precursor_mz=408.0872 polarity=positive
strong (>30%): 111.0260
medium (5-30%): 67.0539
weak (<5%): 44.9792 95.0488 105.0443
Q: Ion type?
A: [M+H]+
Q: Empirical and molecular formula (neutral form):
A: C18H21N3O2S3
Q: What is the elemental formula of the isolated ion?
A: C18H22N3O2S3+
Q: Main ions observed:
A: 111.0260 C6H7S+; 95.0488 C6H7O+
Q: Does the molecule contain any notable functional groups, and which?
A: amide; thioether; thiophene; pyrimidine
Q: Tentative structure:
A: c1(CCn2c(SCC(=O)N(CC)CC)nc3ccsc3c2=O)cccs1
Q: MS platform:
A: Orbitrap ID-X
Q: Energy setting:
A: NCE 60
